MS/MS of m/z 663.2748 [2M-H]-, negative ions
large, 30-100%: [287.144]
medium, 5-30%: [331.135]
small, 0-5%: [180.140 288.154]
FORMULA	C14H24N2O5S
FRAGMENTS	180.140 C11H18NO-
GROUPS	carboxylic acid, amide, sulfonamide, piperidine
SMILES	CS(=O)(=O)N1CCC(NC(=O)C2(C(=O)O)CCCCC2)CC1
INSTRUMENT	Bruker timsTOF Pro 2
COLLISION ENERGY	40 eV
CCS	246.6
